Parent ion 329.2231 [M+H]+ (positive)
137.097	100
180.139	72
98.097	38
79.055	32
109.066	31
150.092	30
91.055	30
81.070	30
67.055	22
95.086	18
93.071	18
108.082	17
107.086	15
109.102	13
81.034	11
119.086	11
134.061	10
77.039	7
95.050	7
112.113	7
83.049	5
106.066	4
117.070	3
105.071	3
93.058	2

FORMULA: C20H28N2O2
FRAGMENTS: 180.139 C11H18NO+, 150.092 C9H12NO+, 137.097 C9H13O+, 109.066 C7H9O+, 98.097 C6H12N+, 91.055 C7H7+, 81.070 C6H9+, 79.055 C6H7+
RDBE: 8
SMILES: C1(NC(C)CC(=O)N(C)c2ccccc2)C2CCOC2C12CCC2
INSTRUMENT: Bruker timsTOF Pro 2
COLLISION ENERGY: 40 eV
CCS: 184.4
